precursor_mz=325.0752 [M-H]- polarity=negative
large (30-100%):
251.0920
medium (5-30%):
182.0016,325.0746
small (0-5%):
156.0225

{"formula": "C16H14N4O2S", "groups": "amide; thioether; benzene ring", "smiles": "Cc1n[nH]c(SCC(=O)Nc2ccc3ccccc3c2)nc1=O", "instrument": "Orbitrap ID-X", "collision_energy": "NCE 20%"}
